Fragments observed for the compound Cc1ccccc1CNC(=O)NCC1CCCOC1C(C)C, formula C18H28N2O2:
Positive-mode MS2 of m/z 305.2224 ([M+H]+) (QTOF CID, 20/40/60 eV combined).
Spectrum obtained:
BIG PEAKS [> 30 %] | 105.0704 [C8H9+], 158.1547 [C9H20NO+]
MID-SIZE PEAKS [5–30 %] | 81.0708 [C6H9+], 122.0970 [C8H12N+], 123.1174 [C9H15+], 141.1280 [C9H17O+], 184.1340 [C10H18NO2+], 305.2230 [C18H29N2O2+]
